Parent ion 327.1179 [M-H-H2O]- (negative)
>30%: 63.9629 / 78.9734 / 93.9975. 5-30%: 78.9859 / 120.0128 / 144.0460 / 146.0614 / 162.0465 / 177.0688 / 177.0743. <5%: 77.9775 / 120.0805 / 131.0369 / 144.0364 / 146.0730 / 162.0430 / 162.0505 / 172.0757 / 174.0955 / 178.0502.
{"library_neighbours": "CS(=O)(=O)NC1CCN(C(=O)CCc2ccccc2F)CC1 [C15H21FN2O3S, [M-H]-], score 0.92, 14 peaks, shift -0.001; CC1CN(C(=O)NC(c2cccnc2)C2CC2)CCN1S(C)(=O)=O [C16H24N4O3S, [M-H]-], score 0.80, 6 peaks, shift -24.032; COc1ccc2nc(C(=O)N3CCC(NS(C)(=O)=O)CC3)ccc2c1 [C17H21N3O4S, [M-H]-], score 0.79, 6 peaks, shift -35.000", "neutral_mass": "346.1351", "formula": "C18H22N2O3S", "fragments": "177.0688 C6H13N2O2S-; 162.0465 C5H10N2O2S-; 146.0614 C9H8NO-; 144.0460 C9H6NO-; 120.0128 C3H6NO2S-; 93.9975 CH4NO2S-; 78.9859 CH3O2S-; 63.9629 O2S-", "rdbe": "9", "smiles": "c1cccc(-c2ccc(CN(C)C(=O)CS(=O)(=O)N(C)C)cc2)c1", "instrument": "Bruker timsTOF Pro 2", "collision_energy": "60 eV", "ccs": "182.4"}
